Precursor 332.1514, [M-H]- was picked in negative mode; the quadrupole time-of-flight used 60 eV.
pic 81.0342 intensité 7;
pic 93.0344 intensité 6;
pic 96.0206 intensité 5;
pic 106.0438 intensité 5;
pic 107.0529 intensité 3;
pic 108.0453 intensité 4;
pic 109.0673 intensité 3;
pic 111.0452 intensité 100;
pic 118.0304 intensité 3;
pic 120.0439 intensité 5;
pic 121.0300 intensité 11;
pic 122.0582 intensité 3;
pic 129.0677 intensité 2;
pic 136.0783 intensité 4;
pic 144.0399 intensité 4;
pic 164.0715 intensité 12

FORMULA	C18H23NO5
FRAGMENTS	164.0715 C9H10NO2-; 121.0300 C7H5O2-; 111.0452 C6H7O2-
SMILES	COCc1ccc(C2CCCN2C(C)c2cc(C)c(C(=O)O)o2)o1
NAME	5-(1-{2-[5-(methoxymethyl)furan-2-yl]pyrrolidin-1-yl}ethyl)-3-methylfuran-2-carboxylic acid
